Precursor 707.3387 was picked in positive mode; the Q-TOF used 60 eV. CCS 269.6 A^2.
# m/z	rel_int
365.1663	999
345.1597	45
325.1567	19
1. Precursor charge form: [2M+Na]+
2. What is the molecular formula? C17H24F2N2O3
